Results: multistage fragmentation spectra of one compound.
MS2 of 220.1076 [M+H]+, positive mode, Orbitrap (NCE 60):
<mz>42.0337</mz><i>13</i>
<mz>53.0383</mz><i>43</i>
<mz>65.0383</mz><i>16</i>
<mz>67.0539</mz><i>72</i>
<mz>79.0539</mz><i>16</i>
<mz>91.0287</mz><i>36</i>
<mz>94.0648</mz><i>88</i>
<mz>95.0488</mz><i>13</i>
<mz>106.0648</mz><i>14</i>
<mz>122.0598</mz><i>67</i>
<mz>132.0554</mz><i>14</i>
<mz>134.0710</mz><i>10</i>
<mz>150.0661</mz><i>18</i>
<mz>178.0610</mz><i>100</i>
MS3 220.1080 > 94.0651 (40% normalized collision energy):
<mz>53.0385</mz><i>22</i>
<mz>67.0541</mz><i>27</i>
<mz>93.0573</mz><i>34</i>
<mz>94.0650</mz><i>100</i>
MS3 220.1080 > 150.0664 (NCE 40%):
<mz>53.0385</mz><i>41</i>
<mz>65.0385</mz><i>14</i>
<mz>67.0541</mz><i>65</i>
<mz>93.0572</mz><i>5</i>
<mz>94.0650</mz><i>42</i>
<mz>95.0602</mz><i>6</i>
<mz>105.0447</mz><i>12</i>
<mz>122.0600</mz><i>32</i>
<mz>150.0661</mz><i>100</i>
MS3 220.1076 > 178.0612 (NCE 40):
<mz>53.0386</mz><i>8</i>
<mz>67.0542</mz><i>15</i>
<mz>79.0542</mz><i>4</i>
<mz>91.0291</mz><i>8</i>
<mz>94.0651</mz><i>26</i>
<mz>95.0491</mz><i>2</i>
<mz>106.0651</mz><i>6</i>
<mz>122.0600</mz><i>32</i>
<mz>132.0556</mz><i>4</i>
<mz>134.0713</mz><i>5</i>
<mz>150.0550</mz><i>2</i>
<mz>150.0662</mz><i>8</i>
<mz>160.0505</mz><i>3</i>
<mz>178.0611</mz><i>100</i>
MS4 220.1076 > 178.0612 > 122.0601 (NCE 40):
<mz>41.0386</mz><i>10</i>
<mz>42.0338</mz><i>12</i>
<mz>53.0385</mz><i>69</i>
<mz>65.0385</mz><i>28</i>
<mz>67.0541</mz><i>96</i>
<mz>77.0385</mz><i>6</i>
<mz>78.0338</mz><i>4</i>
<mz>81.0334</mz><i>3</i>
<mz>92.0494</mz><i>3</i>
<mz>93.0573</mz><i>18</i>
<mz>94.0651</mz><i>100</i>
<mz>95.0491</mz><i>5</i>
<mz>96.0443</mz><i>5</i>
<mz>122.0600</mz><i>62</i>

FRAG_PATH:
C11H14N3O2+ -(C4H6O)-> C7H8N3O+
C11H14N3O2+ -(C3H6)-> C8H8N3O2+ -(CN2O)-> C7H8NO+
formula	C11H13N3O2
smiles	Cc1cc(C(=O)O)c2cnn(C(C)C)c2n1
